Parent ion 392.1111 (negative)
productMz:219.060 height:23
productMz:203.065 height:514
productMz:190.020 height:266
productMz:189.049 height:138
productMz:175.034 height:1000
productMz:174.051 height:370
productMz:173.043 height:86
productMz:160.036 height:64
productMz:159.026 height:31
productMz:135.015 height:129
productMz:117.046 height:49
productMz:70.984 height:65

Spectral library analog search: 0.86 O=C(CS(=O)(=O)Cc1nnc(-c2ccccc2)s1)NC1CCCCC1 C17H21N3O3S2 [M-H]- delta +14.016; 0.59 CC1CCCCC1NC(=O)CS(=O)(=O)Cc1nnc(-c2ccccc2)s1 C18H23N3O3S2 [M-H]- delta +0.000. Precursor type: [M-H]-. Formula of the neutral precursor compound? C18H23N3O3S2. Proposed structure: CC(C(=O)NC1CCCCC1)S(=O)(=O)Cc1nnc(-c2ccccc2)s1. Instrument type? Bruker timsTOF Pro 2. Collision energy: 40 eV. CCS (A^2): 194.0.
